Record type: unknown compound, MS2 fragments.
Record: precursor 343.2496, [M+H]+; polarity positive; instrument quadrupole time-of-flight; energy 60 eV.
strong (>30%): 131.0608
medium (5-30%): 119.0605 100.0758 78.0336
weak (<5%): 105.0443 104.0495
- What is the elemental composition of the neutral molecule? C20H30N4O
- Can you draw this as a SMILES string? c1ccn2c(CNCC3(CN4CCOCC4)CCCCC3)cnc2c1
- Library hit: ({imidazo[1,2-a]pyridin-3-yl}methyl)({1-[(morpholin-4-yl)methyl]cyclohexyl}methyl)amine
